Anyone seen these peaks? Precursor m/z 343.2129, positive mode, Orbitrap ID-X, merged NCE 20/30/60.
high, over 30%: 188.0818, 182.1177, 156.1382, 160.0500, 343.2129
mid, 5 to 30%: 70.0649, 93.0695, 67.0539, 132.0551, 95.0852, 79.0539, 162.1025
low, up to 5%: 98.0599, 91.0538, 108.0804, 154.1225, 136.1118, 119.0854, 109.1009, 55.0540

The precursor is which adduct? [M+H]+. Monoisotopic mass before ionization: 342.2056. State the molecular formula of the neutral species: C19H26N4O2. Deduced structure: c12cc(NC(=O)N3CCCC3C3CCOCC3)ccc1cnn2CC.
